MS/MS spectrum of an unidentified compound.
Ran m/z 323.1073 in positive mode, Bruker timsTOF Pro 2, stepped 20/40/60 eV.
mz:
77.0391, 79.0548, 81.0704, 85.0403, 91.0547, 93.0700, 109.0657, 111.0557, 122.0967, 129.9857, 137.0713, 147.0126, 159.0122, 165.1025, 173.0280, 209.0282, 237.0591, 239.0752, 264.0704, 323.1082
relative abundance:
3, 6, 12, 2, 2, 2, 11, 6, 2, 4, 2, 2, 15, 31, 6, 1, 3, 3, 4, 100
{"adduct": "[M+H]+", "neutral_mass": "322.0997", "precursor_ion": "C15H17ClFN4O+", "fragments": "173.0280 C7H7ClFN2+, 165.1025 C9H13N2O+, 159.0122 C6H5ClFN2+, 111.0557 C5H7N2O+, 81.0704 C6H9+", "formula": "C15H16ClFN4O", "rdbe": "9", "groups": "aniline nitrogen; pyridine; pyrrolidine; aryl fluoride; aryl chloride", "smiles": "Cc1nnc(C23CCCC2CN(c2ncc(Cl)cc2F)C3)o1"}
